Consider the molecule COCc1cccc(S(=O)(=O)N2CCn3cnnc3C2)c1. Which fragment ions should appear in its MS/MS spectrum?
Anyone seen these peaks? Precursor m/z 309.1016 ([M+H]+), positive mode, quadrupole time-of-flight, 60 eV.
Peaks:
above 30% of base peak at m/z 96.0564 [C4H6N3+]	123.0671 [C5H7N4+].
5-30% at m/z 70.0407 [C2H4N3+]	82.0406 [C3H4N3+]	89.0392 [C7H5+]	91.0546 [C7H7+]	97.0638.
Collision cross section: 166.1
